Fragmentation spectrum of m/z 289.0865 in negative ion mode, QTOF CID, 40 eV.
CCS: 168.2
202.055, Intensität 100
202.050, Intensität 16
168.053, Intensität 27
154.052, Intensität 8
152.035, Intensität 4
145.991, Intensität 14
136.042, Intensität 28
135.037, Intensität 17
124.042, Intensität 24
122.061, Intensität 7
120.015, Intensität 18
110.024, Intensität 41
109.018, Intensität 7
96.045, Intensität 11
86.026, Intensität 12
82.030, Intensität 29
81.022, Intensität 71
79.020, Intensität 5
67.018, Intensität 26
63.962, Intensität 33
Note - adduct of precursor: [M-H]-. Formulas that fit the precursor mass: C6H17Cl2FN8 (+0.2 ppm), C11H18N2O5S (+0.5 ppm), C8H16F2N2O7 (+4.2 ppm), C11H15FN2O6 (+8.1 ppm); 49 CHNOPSFCl formulas within 10 ppm. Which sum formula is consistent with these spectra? C11H18N2O5S. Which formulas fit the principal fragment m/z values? 202.055 C8H12NO3S-; 145.991 C4H4NO3S-; 135.037 C4H9NO2S-; 110.024 C5H4NO2-; 82.030 C4H4NO-; 81.022 C4H3NO-; 67.018 C4H3O-; 63.962 O2S-. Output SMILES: CC(C)(C)NS(=O)(=O)c1ccc(C(=O)NCCO)o1.
